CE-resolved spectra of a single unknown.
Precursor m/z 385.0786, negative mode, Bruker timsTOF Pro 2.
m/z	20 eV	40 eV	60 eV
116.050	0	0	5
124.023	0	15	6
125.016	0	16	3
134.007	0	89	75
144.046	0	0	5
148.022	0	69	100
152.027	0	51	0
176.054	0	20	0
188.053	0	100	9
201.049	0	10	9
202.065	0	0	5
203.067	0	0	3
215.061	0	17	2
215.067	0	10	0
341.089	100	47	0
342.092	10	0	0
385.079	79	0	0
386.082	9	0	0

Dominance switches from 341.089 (C19H18ClN2S-) to 148.022 (C8H6NS-) across the collision energy range.
Determine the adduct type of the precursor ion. [M-H]-
Key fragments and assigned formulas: 341.089 C19H18ClN2S-; 188.053 C11H10NS-; 176.054 C10H10NS-; 152.027 C8H7ClN-; 148.022 C8H6NS-; 134.007 C7H4NS-; 125.016 C7H6Cl-
Neutral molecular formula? C20H19ClN2O2S
SMILES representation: O=C(O)c1cccc(Cl)c1CN1CCC(c2nc3ccccc3s2)CC1
Name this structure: 2-{[4-(1,3-benzothiazol-2-yl)piperidin-1-yl]methyl}-3-chlorobenzoic acid
